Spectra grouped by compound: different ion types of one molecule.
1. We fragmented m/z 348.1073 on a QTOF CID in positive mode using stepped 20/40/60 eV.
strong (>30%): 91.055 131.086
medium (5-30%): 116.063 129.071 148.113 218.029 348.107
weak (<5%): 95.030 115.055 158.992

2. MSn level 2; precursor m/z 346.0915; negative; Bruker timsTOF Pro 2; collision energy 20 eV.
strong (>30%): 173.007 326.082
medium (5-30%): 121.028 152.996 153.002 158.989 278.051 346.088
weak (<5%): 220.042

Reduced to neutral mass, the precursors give 347.1000 from 348.1073 as [M+H]+, 347.0988 from 346.0915 as [M-H]-.
Q: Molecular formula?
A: C18H18FNO3S
Q: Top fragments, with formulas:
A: from the [M+H]+ precursor, 218.029 C8H9FNO3S+; 158.992 C6H4FO2S+; 95.030 C6H4F+
Q: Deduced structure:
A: c1cccc(C(NC(=O)CS(=O)(=O)c2ccccc2F)C2CC2)c1
